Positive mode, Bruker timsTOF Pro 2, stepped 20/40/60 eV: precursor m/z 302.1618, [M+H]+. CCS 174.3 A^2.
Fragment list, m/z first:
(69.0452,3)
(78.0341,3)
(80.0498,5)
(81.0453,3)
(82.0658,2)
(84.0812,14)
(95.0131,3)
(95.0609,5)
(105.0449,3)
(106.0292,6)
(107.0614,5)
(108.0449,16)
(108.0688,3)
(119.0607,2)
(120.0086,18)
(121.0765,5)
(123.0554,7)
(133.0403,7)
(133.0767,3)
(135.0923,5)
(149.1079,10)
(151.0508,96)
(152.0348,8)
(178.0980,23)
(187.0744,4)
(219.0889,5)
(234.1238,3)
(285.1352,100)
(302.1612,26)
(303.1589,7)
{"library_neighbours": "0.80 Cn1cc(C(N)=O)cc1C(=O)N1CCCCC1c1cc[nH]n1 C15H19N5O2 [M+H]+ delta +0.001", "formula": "C15H19N5O2", "fragments": "285.1352 C15H17N4O2+, 178.0980 C9H12N3O+, 151.0508 C7H7N2O2+, 120.0086 C6H2NO2+, 108.0449 C6H6NO+", "neutral_losses": "H3N (ammonia) to 285.1352", "smiles": "c1(C2CCCCN2C(=O)c2cc(C(N)=O)cn2C)ncc[nH]1"}
